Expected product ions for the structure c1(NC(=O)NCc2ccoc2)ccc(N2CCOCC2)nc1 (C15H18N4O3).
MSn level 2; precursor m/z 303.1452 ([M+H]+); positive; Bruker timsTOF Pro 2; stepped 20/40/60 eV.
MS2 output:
mz	rel. int. (%)	label
91.031	4	C5H3N2+
119.025	20	C6H3N2O+
134.073	2	C7H8N3+
135.058	6	C7H7N2O+
136.053	3	C6H6N3O+
160.052	7	C8H6N3O+
162.067	69	C8H8N3O+
188.083	4	C10H10N3O+
206.094	100	C10H12N3O2+
303.146	74	C15H19N4O3+
Ion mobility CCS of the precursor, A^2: 177.9
